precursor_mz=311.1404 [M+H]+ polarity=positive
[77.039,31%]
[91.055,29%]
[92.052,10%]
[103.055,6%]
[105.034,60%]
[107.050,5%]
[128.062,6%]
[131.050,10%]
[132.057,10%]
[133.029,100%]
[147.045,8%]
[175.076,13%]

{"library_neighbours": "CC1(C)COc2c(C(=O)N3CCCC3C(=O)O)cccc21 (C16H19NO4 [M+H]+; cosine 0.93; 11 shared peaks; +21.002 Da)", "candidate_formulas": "C12H24Cl2N4O (+1.3 ppm), C18H18N2O3 (+4.5 ppm), C16H20F2N2S (+5.2 ppm), C13H27ClN2S2 (+8.7 ppm); 38 CHNOPSFCl formulas within 10 ppm", "formula": "C18H18N2O3", "fragments": "133.029 C8H5O2+; 105.034 C7H5O+; 77.039 C6H5+", "diagnostic_ions": "105.034 = benzoyl, 91.055 = benzyl/tropylium, 77.039 = phenyl", "smiles": "c1ccc(NC(=O)c2cccc3c2OC(C)C3C)cc1C(N)=O", "instrument": "Bruker timsTOF Pro 2", "collision_energy": "60 eV"}
